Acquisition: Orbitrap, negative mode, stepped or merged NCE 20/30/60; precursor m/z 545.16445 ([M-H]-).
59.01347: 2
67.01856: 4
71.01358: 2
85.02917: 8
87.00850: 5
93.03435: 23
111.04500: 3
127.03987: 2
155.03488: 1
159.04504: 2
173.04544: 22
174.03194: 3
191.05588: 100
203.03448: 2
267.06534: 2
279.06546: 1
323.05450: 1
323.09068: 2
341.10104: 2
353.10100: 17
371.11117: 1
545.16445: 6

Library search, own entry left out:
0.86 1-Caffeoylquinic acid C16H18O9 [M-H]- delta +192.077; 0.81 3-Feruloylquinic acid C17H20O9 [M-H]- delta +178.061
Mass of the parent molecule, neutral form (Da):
546.1737
Identify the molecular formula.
C27H30O12
Output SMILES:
COc1cc(C2Oc3c(OC)cc(C=CC(=O)OC4CC(O)(C(=O)O)CC(O)C4O)cc3C2CO)ccc1O
